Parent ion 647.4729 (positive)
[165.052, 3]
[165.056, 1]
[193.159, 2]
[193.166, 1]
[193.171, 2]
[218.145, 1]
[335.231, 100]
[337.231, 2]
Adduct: [2M+Na]+
Formula: C17H32N2O3
Groups: amide; tertiary amine; piperidine
Smiles: CC1CCCC(CCN(C)C)N1C(=O)COCC1CCCO1
Instrument: Bruker timsTOF Pro 2
Collision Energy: 60 eV
Ccs: 256.9
